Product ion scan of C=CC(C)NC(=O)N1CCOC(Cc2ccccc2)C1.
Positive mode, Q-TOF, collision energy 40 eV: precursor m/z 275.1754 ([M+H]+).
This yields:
m/z (Th)     Relative     ion
--------------------------------------
74.0597      10           C3H8NO+
91.0542      100          C7H7+
115.0541     8            C9H7+
117.0700     24           C9H9+
178.1230     7            C11H16NO+
